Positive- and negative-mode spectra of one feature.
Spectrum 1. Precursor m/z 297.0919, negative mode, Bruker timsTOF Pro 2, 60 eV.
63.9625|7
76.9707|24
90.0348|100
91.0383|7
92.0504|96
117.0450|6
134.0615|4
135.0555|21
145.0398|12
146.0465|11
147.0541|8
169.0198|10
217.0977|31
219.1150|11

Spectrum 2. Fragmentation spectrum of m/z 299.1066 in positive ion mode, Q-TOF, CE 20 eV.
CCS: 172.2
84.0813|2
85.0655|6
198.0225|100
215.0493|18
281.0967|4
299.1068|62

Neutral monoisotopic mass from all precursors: 298.0992 from 297.0919 as [M-H]-, 298.0993 from 299.1066 as [M+H]+.
Q: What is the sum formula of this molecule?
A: C13H18N2O4S
Q: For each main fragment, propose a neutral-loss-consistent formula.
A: from the [M-H]- precursor, 217.0977 C12H13N2O2-; 135.0555 C7H7N2O-; 92.0504 C6H6N-; 90.0348 C6H4N-; 76.9707 CHO2S-
Q: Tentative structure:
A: CS(=O)(=O)Nc1cccc(C(=O)NCC2CCCO2)c1
